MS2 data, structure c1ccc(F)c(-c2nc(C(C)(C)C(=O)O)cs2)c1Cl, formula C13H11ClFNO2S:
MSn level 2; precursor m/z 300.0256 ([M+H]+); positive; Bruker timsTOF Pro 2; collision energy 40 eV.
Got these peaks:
<peakList>
  <p mz="65.0394" intensity="3"/>
  <p mz="97.0111" intensity="4"/>
  <p mz="99.0268" intensity="9"/>
  <p mz="156.0018" intensity="4"/>
  <p mz="225.9894" intensity="3" label="C10H6ClFNS+"/>
  <p mz="254.0207" intensity="100" label="C12H10ClFNS+"/>
</peakList>
